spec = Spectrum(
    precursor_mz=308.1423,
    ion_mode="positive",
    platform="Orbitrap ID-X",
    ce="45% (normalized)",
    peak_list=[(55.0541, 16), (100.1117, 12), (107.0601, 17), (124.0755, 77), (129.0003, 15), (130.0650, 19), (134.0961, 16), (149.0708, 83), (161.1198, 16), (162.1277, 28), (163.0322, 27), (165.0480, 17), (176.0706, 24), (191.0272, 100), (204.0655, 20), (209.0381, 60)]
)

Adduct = [M+H]+
Formula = C15H21N3O2S
Groups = amide, alcohol, thiazole
Smiles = CC(C)(O)C(C)(C)NC(=O)c1cc(-c2csc(C)n2)c[nH]1
